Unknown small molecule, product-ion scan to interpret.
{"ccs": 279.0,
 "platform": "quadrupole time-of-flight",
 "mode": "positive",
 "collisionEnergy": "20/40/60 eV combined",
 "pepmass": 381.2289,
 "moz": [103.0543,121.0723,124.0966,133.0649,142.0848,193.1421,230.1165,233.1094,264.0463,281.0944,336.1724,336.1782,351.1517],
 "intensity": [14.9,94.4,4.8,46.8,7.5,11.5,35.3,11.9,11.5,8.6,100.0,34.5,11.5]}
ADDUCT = [M+H]+
NEUTRAL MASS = 380.2212
PRECURSOR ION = C22H29N4O2+
FORMULA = C22H28N4O2
RDBE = 11
SMILES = CN(C)Cc1ccc(N2CCN(C(=O)C3CCOc4ccccc43)CC2)nc1
